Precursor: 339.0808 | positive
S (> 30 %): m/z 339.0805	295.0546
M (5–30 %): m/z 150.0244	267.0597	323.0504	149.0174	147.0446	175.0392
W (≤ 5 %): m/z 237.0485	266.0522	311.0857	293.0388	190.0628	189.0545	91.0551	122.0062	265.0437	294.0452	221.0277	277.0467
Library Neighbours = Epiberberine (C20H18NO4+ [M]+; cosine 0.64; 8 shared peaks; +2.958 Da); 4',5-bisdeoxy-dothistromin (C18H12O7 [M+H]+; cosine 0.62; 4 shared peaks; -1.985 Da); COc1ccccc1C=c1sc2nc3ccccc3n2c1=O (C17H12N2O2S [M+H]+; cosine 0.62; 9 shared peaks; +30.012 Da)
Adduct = [M+H]+
Neutral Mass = 338.0725
Candidate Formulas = C18H14N2O3S (+3.0 ppm), C10H15F5N2O3S (+3.5 ppm), C9H20ClFN2O6S (+6.1 ppm); 108 CHNOPSFCl formulas within 10 ppm
Formula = C18H14N2O3S
Fragments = 323.0504 C17H11N2O3S+, 311.0857 C17H15N2O2S+, 295.0546 C16H11N2O2S+, 267.0597 C15H11N2OS+, 266.0522 C15H10N2OS+
Diagnostic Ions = 91.0551 = benzyl/tropylium
Smiles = COc1ccc(C=c2sc3nc4ccccc4n3c2=O)cc1OC
Instrument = Bruker timsTOF Pro 2
Collision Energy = stepped 20/40/60 eV
Ccs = 179.4
